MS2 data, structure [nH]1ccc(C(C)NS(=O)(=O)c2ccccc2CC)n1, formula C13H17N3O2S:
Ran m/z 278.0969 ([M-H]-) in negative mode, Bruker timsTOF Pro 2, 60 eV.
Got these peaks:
TALL (30-100%): 78.9734 [HNO2S-]. MEDIUM (5-30%): 63.9627 [O2S-],77.9655 [NO2S-],79.9809 [H2NO2S-],184.0439 [C8H10NO2S-]. SHORT (0-5%): 61.9706 [NOS-],106.0428,149.0075 [C8H5OS-],151.0225 [C8H7OS-].
Collision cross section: 160.3
